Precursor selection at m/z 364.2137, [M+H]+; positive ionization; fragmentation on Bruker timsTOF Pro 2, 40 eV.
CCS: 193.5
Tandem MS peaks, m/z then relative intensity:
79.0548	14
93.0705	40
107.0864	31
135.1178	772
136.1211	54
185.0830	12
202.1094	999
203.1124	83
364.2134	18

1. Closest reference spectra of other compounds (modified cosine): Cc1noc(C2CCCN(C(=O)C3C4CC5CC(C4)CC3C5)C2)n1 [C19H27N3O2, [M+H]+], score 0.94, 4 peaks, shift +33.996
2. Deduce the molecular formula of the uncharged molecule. C21H25N5O
3. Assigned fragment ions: 202.1094 C10H12N5+; 135.1178 C10H15+; 107.0864 C8H11+; 93.0705 C7H9+
4. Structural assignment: O=C(Nc1cc(C2CC2)nn1-c1ncccn1)C1C2CC3CC(C2)CC1C3
